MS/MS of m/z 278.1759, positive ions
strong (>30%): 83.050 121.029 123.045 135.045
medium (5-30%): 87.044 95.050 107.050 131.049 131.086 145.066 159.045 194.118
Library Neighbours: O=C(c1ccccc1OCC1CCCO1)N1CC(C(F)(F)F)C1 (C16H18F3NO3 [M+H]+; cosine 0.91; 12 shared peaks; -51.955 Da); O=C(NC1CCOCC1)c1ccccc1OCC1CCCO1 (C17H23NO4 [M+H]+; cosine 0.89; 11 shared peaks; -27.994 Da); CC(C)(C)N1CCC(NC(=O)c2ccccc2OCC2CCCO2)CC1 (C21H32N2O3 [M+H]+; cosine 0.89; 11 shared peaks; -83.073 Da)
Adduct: [M+H]+
Candidate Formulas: C9H23N7OS (+0.5 ppm), C16H23NO3 (+3.0 ppm), C14H25F2NS (+3.8 ppm), C9H20FN7O2 (+8.6 ppm), C13H27NO3S (-9.2 ppm); 9 CHNOPSFCl formulas within 10 ppm
Formula: C16H23NO3
Fragments: 159.045 C10H7O2+; 135.045 C8H7O2+; 123.045 C7H7O2+; 121.029 C7H5O2+; 83.050 C5H7O+
Smiles: CC(C)CNC(=O)c1ccccc1OCC1CCCO1
Instrument: Bruker timsTOF Pro 2
Collision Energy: 40 eV
Ccs: 167.2
